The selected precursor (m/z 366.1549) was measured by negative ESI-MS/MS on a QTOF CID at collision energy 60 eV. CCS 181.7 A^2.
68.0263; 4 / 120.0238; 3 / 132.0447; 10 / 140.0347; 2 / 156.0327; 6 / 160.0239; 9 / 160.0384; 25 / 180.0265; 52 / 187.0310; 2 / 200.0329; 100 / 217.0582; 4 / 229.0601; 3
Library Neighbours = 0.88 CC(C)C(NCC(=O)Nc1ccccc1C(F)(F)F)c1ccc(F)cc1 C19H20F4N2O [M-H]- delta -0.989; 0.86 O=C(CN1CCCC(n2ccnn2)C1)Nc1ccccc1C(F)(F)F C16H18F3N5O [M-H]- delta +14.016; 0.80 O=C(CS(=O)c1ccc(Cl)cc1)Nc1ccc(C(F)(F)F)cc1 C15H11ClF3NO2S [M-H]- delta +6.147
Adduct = [M-H]-
Candidate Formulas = C17H20F3N5O (+0.5 ppm), C15H25F3N3O2P (-4.0 ppm), C13H26ClF4N3O2 (-7.6 ppm), C16H28Cl2FN3O (+7.7 ppm), C16H22FN5O4 (-9.3 ppm); 57 CHNOPSFCl formulas within 10 ppm
Formula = C17H20F3N5O
Groups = amide; tertiary amine; benzene ring; piperidine; trifluoromethyl
Smiles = O=C(CN1CCC(Cn2ccnn2)CC1)Nc1ccccc1C(F)(F)F
Name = 2-{4-[(1H-1,2,3-triazol-1-yl)methyl]piperidin-1-yl}-N-[2-(trifluoromethyl)phenyl]acetamide
